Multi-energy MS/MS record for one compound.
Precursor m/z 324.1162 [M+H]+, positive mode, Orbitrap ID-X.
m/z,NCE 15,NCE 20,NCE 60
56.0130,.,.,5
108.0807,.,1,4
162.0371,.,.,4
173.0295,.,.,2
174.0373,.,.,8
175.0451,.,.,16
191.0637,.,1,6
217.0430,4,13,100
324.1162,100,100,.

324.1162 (C18H18N3OS+) rules the low-energy spectrum, and 217.0430 (C11H9N2OS+) rules the high-energy one.
Fragments: 217.0430 C11H9N2OS+; 175.0451 C10H9NS+
Formula: C18H17N3OS
Smiles: Cc1cccc(NC(=O)NCc2cncc(-c3ccsc3)c2)c1
